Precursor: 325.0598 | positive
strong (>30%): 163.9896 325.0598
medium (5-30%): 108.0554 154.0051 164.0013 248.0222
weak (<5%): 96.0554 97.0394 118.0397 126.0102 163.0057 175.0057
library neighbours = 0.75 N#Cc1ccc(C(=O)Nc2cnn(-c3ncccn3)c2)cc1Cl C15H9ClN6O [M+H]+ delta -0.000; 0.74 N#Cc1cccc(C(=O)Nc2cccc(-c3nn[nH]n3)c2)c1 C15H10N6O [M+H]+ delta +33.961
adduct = [M+H]+
formula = C15H9ClN6O
fragments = 163.9896 C8H3ClNO+; 163.0057 C8H4ClN2+; 154.0051 C7H5ClNO+
groups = amide, nitrile, benzene ring, pyrazole, pyrimidine, aryl chloride
smiles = O=C(Nc1cnn(-c2ncccn2)c1)c1cc(C#N)ccc1Cl
name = 2-chloro-5-cyano-N-[1-(pyrimidin-2-yl)-1H-pyrazol-4-yl]benzamide
instrument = Orbitrap ID-X
collision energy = merged NCE 20/45/60
